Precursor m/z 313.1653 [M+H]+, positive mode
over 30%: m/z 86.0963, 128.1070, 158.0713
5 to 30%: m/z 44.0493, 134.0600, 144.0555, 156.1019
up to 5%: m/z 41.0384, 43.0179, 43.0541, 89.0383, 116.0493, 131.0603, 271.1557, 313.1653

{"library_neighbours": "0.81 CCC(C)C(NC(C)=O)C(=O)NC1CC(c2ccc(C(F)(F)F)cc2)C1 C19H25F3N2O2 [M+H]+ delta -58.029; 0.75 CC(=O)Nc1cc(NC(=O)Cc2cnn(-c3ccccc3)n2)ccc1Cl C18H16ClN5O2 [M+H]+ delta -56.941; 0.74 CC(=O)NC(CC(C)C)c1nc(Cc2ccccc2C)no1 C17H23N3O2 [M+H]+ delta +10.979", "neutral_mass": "312.1586", "formula": "C17H20N4O2", "precursor_ion": "C17H21N4O2+", "smiles": "CC(=O)NC(CC(C)C)c1nc(-c2ccc3[nH]ccc3c2)no1", "instrument": "Orbitrap ID-X", "collision_energy": "merged NCE 15/20/60"}
